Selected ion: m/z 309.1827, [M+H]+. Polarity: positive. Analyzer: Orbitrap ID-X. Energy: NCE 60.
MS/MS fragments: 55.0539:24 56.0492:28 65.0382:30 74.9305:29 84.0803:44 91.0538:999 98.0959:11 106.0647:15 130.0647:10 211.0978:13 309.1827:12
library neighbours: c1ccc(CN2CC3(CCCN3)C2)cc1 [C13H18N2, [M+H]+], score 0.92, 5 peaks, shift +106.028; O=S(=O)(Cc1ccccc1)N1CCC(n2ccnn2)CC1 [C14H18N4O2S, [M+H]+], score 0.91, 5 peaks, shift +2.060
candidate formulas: C17H20N6 (+1.6 ppm), C14H21FN6O (-2.2 ppm), C16H24F4O (-2.9 ppm); 12 CHNOPSFCl formulas within 5 ppm
formula: C17H20N6
diagnostic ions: 91.0538 = benzyl/tropylium, 84.0803 = tetrahydropyridinium (piperidine type)
groups: benzene ring; piperidine; pyrimidine
smiles: CC1CCN(c2ncnc3c2nnn3Cc2ccccc2)CC1
